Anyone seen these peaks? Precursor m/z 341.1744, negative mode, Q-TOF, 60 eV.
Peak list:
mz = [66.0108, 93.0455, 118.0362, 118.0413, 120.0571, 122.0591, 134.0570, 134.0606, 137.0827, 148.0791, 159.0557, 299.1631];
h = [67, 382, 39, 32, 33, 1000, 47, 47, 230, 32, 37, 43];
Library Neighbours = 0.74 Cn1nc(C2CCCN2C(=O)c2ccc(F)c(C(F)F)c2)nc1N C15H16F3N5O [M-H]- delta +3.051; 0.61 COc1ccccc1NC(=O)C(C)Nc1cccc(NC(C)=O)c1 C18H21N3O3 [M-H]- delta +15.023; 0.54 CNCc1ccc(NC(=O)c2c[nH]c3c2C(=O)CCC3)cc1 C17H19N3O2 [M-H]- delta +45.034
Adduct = [M-H]-
Formula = C17H22N6O2
Rdbe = 10
Groups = amide, benzene ring, pyrrolidine
Smiles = CC(=O)NCc1cccc(C(=O)N2CCCC2c2nc(N)n(C)n2)c1
